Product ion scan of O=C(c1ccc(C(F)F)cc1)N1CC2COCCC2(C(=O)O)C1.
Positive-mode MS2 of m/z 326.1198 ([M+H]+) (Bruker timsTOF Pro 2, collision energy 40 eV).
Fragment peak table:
155.031 / 100 <C8H5F2O+>; 127.036 / 28 <C7H5F2+>; 126.092 / 3 <C7H12NO+>
Ion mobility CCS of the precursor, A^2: 174.5
